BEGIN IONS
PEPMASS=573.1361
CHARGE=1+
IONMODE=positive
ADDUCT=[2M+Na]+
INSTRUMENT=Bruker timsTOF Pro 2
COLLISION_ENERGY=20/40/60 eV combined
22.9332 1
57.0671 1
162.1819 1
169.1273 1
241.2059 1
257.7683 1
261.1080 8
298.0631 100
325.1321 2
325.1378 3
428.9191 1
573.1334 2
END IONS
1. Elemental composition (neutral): C13H13N3O2S
2. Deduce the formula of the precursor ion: C26H26N6NaO4S2+
3. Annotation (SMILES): Cc1nn(C)c2sc(C(=O)NCc3ccoc3)cc12
